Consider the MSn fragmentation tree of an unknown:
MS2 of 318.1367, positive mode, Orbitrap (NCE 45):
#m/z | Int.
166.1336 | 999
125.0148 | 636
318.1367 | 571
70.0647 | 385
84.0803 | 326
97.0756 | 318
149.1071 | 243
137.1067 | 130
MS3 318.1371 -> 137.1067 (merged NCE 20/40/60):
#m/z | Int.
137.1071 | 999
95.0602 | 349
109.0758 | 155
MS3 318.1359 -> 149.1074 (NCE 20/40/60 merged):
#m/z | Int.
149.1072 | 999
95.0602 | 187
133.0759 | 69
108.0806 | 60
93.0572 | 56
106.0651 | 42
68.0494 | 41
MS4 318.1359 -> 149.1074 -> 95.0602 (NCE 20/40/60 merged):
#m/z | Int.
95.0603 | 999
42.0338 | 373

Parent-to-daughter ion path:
C17H21ClN3O+ -(C9H8ClNO)-> C8H13N2+
C17H21ClN3O+ -(C8H8ClNO)-> C9H13N2+ -(C4H6)-> C5H7N2+
Question: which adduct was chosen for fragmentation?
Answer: [M+H]+
Question: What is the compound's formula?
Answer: C17H20ClN3O
Question: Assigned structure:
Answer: Cn1cncc1C1CCCN(C(=O)Cc2ccccc2Cl)C1
